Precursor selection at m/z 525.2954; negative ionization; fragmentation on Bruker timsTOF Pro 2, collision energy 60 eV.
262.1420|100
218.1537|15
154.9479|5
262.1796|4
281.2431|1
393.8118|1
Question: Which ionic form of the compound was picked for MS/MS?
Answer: [2M-H]-
Question: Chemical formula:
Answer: C15H21NO3
Question: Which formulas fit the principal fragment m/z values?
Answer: 218.1537 C14H20NO-
Question: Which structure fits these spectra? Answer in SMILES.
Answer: C1CC2(CCN1C(=O)C1CC=CCC1)CC2C(=O)O
